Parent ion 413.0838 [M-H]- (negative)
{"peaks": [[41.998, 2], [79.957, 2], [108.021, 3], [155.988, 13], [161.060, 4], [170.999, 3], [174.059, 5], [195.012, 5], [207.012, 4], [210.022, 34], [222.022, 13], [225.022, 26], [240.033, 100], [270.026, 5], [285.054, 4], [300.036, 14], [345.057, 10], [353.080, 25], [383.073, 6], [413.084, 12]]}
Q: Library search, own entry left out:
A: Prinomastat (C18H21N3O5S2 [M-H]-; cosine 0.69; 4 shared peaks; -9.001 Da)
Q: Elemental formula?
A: C17H22N2O6S2
Q: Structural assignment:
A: CC1(C)SCCN(S(=O)(=O)c2ccc(OCC#CCO)cc2)C1C(=O)NO
Q: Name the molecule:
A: Apratastat
Q: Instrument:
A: Orbitrap ID-X
Q: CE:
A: NCE 30%
